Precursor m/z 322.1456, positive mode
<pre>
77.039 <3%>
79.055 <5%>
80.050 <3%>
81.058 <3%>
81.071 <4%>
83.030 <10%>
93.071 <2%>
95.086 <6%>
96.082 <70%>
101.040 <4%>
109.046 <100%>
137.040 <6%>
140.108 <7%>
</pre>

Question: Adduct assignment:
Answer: [M+H]+
Question: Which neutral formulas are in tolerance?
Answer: C12H24ClN5OS (-2.1 ppm), C17H20FNO4 (+2.1 ppm), C13H25ClN3O2P (+3.2 ppm), C8H19F4N7S (+7.6 ppm), C14H24FNO4S (-8.4 ppm); 36 CHNOPSFCl formulas within 10 ppm
Question: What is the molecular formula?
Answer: C17H20FNO4
Question: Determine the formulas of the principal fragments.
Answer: 140.108 C8H14NO+, 137.040 C8H6FO+, 109.046 C7H6F+, 96.082 C6H10N+, 95.086 C7H11+, 83.030 C5H4F+, 81.071 C6H9+, 77.039 C6H5+
Question: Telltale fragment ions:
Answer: 109.046 = fluorobenzyl, 77.039 = phenyl
Question: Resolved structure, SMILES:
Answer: C1(CCC(=O)O)CCCN(C(=O)C2Cc3cc(F)ccc3O2)C1
Question: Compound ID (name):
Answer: 3-[1-(5-fluoro-2,3-dihydro-1-benzofuran-2-carbonyl)piperidin-3-yl]propanoic acid
Question: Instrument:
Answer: Bruker timsTOF Pro 2
Question: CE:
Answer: 60 eV
Question: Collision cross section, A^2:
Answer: 172.2
